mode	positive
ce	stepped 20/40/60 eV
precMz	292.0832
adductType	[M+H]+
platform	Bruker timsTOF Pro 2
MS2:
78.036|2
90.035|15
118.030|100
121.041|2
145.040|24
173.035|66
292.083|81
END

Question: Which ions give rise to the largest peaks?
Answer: 145.040 C8H5N2O+
Question: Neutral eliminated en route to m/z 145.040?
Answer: C7H5N3O
Question: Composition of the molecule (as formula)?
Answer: C15H9N5O2
Question: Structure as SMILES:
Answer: O=c1[nH]cnc2cc(-c3nc(-c4ccccn4)no3)ccc12
